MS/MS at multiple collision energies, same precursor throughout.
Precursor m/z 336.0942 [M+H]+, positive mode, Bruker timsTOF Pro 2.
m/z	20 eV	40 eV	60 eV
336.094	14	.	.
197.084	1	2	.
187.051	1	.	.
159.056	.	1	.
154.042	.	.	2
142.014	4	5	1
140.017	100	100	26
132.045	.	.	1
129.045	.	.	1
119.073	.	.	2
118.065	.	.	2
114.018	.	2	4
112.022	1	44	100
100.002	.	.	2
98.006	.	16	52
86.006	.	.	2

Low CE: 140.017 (C6H6NOS+) most intense. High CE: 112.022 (C5H6NS+) most intense.
{"formula": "C16H18ClN3OS", "smiles": "O=C(CCc1nccs1)N1CCN(c2ccc(Cl)cc2)CC1"}
